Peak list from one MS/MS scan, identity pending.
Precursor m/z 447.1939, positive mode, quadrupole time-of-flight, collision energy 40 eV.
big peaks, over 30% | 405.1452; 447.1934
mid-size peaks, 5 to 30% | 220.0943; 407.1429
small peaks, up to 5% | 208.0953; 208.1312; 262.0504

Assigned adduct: [M+Na]+. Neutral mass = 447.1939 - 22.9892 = 424.2047 Da.
Of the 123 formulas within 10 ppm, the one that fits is C21H32N2O5S (+3.5 ppm, RDBE 7).
Annotated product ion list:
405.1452 C18H26N2NaO5S+, loss of propene (C3H6)
220.0943 C10H15NNaO3+, loss of C11H17NO2S
208.1312 C10H19NNaO2+, loss of C11H13NO3S
Everything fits Cc1ccc(C)c(S(=O)(=O)NCCC(=O)N2CCCC(CC(=O)OC(C)C)C2)c1, a C21H32N2O5S molecule.
The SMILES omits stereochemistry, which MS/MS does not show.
